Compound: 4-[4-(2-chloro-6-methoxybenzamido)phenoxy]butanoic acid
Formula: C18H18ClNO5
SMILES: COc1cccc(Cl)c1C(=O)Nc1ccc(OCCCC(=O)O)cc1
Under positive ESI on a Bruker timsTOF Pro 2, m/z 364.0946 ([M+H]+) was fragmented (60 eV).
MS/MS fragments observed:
strong (>30%): 169.006 [C8H6ClO2+] 125.987 [C6H3ClO+] 153.982 [C7H3ClO2+]
medium (5-30%): 111.000 [C6H4Cl+] 77.039 [C6H5+] 75.023 [C6H3+] 138.995 [C7H4ClO+] 113.016 [C6H6Cl+]
weak (<5%): 141.011 [C7H6ClO+] 97.992 [C5H3Cl+]
Ion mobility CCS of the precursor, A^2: 189.2
